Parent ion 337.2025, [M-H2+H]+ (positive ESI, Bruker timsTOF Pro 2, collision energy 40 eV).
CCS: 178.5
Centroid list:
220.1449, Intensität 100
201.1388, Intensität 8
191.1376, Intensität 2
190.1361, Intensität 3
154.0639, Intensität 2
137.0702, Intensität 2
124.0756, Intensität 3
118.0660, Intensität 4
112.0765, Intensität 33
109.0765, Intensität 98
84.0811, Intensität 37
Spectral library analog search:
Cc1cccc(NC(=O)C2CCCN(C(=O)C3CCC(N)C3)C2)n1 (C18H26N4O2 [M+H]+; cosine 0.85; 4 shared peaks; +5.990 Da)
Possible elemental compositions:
C20H26N4O (+0.6 ppm), C16H34O5S (-5.4 ppm), C12H27FN6O4 (+9.1 ppm); 25 CHNOPSFCl formulas within 10 ppm
What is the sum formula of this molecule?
C20H26N4O
Please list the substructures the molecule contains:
amide, aniline nitrogen, benzene ring, pyrrolidine, pyrazole
Write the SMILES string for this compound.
c1(CC(=O)N2CCCC2CN2CCc3ccccc32)c(C)n[nH]c1C
